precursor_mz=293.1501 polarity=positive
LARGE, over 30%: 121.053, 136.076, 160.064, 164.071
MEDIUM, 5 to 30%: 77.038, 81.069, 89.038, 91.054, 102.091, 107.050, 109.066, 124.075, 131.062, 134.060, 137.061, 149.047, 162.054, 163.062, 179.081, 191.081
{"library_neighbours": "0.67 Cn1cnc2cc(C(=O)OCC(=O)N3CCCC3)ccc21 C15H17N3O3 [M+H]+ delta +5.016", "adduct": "[M+H]+", "candidate_formulas": "C15H20N2O4 (+1.8 ppm), C13H25FN2S2 (-5.1 ppm), C13H17FN6O (-6.7 ppm), C15H23ClF2O (+7.8 ppm); 23 CHNOPSFCl formulas within 10 ppm", "formula": "C15H20N2O4", "precursor_ion": "C15H21N2O4+", "diagnostic_ions": "107.050 = hydroxybenzyl, 91.054 = benzyl/tropylium, 77.038 = phenyl", "smiles": "c1(OC)cc(CO)ccc1OCc1noc(C(C)(C)C)n1", "instrument": "Bruker timsTOF Pro 2", "collision_energy": "40 eV", "ccs": "172.7"}
